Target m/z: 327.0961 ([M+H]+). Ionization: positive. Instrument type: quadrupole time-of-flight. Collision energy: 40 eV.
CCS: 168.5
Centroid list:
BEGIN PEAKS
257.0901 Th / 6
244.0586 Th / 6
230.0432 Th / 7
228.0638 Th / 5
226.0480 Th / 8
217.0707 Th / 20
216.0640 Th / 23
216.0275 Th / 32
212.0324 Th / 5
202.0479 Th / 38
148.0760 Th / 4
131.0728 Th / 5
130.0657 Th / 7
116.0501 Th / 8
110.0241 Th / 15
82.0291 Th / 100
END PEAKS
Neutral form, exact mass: 326.0878. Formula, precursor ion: C15H14F3N2O3+. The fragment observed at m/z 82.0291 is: C4H4NO+. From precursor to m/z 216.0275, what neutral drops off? C6H9NO. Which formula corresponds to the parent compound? C15H13F3N2O3. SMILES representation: c1cc2c(cc1OC(F)(F)F)CCCN2C(=O)c1cc(C)no1.
